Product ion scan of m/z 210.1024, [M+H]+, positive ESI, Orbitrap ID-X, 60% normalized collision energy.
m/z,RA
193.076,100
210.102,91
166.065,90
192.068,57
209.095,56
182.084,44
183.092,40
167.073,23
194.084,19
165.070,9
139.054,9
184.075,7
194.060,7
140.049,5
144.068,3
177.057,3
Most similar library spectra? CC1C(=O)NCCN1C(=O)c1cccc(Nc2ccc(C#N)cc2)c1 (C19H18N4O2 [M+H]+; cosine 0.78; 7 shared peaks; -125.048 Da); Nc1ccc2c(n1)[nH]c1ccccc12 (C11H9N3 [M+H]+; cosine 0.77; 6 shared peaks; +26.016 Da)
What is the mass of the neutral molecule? 209.0953
Top-ranked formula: C13H11N3
How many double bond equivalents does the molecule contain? 10
How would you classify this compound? Organoheterocyclic compounds > Quinolines and derivatives > Benzoquinolines
What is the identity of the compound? Proflavine
What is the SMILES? Nc1ccc2cc3ccc(N)cc3nc2c1
